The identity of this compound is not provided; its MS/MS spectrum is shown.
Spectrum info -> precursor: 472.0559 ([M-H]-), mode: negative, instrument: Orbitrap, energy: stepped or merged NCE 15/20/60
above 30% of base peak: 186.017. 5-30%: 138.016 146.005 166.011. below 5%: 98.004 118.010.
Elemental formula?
C20H13F6N3O2S
Substructures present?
amide; nitrile; thioether; benzene ring; trifluoromethyl
Propose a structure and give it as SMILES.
CC(C#N)(COc1cc(C#N)ccc1C(F)(F)F)NC(=O)c1ccc(SC(F)(F)F)cc1
Structure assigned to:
Monepantel
